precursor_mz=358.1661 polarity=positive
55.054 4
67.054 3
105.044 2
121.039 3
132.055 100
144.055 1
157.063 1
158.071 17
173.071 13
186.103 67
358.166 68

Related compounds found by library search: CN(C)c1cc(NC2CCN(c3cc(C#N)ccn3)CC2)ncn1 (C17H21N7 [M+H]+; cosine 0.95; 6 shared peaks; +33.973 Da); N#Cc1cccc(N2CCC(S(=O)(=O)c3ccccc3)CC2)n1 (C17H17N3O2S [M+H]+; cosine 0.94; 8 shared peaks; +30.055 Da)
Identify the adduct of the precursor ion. [M+H]+
Which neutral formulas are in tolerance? C21H19N5O (-0.4 ppm), C14H25F2NO7 (-3.0 ppm), C11H28N5O4PS (-3.2 ppm); 26 CHNOPSFCl formulas within 5 ppm
Determine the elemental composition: C21H19N5O
Give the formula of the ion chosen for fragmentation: C21H20N5O+
MS2 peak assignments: 186.103 C11H12N3+, 173.071 C10H9N2O+, 158.071 C9H8N3+, 132.055 C7H6N3+, 121.039 C6H5N2O+, 67.054 C5H7+, 55.054 C4H7+
Functional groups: nitrile; benzene ring; pyridine; piperidine
Suggested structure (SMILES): c1cc(=O)n(C2CCN(c3cc(C#N)ccn3)CC2)nc1-c1ccccc1
MS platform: Orbitrap ID-X
Energy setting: NCE 20/30/60 merged
